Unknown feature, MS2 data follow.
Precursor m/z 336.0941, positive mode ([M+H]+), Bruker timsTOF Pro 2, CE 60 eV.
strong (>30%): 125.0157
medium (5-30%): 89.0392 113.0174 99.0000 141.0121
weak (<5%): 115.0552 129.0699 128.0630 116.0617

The [M+H]+ assignment implies a neutral mass of 336.0941 - 1.0073 = 335.0868 Da.
82 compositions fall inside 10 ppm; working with C16H18ClN3OS (+2.7 ppm; RDBE 9).
Breaking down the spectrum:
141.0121 C5H5N2OS+, loss of C11H14ClN
129.0699 C10H9+, loss of C6H10ClN3OS
128.0630 C10H8+, loss of C6H11ClN3OS
125.0157 C7H6Cl+, loss of C9H13N3OS; chlorobenzyl
115.0552 C9H7+, loss of C7H12ClN3OS
113.0174 C4H5N2S+, loss of C12H14ClNO
89.0392 C7H5+, loss of C9H14ClN3OS
Substructure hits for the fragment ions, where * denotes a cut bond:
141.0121 *C(=O)Cc1nnc(C)s1
129.0699 *c1ccccc1C1(*)CCC1
128.0630 *c1ccccc1C1(*)CCC1
113.0174 *Cc1nnc(C)s1
Confirmed: Cc1nnc(CC(=O)NCC2(c3ccccc3Cl)CCC2)s1 (C16H18ClN3OS).
